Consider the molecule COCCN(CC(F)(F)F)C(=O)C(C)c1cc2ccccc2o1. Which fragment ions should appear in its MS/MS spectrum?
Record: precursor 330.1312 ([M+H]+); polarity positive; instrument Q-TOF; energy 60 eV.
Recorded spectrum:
{"peakList": [[91.0547,41,"C7H7+"],[106.0468,5,"C4H6F2N+"],[115.0547,100,"C9H7+"],[117.0703,84,"C9H9+"],[126.0527,5,"C4H7F3N+"],[127.0545,16,"C10H7+"],[144.0573,2,"C10H8O+"],[145.0652,50,"C10H9O+"]]}
